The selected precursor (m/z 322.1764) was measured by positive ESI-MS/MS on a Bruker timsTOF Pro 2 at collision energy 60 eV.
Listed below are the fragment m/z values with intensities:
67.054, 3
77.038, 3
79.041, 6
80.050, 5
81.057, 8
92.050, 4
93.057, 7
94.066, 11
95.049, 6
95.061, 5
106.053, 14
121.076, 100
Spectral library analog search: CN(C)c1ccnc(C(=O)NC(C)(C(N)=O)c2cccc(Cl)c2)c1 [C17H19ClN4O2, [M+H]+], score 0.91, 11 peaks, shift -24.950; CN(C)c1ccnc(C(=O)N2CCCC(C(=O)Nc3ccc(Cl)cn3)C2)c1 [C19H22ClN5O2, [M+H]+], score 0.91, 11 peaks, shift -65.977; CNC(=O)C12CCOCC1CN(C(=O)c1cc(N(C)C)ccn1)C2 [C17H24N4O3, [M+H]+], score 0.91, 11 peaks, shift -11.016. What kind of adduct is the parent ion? [M+H]+. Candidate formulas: C16H23N3O4 (+0.8 ppm), C9H20FN9O3 (+5.6 ppm), C16H26ClF2NO (+6.3 ppm), C14H20FN7O (-6.9 ppm), C14H22F3N3O2 (+8.4 ppm); 26 CHNOPSFCl formulas within 10 ppm. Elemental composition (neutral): C16H23N3O4. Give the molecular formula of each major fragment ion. 121.076 C7H9N2+, 106.053 C6H6N2+, 94.066 C6H8N+, 93.057 C6H7N+, 81.057 C5H7N+. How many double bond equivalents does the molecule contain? 7. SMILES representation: CN(C)c1ccnc(C(=O)NCC(C(=O)O)C2CCOCC2)c1.
